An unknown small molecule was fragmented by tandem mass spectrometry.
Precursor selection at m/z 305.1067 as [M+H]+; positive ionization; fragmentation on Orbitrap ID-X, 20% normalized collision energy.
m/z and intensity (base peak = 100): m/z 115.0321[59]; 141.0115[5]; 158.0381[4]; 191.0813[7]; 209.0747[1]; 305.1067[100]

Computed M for [M+H]+: 305.1067 - 1.0073 = 304.0994
Mass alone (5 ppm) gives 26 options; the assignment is C14H16N4O2S, error +0.1 ppm, RDBE 9.
Working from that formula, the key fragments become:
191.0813 C10H11N2O2+, loss of C4H6N2S
158.0381 C5H8N3OS+, loss of C9H9NO
141.0115 C5H5N2OS+, loss of C9H12N2O
115.0321 C4H7N2S+, loss of C10H10N2O2
Rough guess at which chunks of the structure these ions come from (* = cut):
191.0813 *C(=O)NN=Cc1ccccc1OCC
158.0381 *NC(=O)c1sc(N)nc1C
141.0115 *C(=O)c1sc(N)nc1C
115.0321 *c1sc(N)nc1C
All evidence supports C14H16N4O2S with the connectivity CCOc1ccccc1C=NNC(=O)c1sc(N)nc1C.
